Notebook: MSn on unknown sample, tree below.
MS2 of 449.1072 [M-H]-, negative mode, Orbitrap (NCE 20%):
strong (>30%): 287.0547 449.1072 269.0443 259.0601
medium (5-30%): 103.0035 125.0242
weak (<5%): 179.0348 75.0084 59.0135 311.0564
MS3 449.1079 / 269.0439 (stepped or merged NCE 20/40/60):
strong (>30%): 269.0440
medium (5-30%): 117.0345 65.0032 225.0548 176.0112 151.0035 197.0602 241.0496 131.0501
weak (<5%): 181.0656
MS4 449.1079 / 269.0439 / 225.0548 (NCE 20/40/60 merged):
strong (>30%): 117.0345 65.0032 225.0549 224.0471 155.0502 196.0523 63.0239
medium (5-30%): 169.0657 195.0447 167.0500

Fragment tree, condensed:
C21H21O11-, minus C6H12O6 gives C15H9O5-, minus CO2 gives C14H9O3-
- Which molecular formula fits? C21H22O11
- Pathway/superclass/class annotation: Shikimates and Phenylpropanoids > Flavonoids
- Structure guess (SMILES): O=C1c2c(OC3OC(CO)C(O)C(O)C3O)cc(O)cc2OC1(O)Cc1ccc(O)cc1
- Identified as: Hovetrichoside C
- Has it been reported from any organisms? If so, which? Hovenia trichocarpa
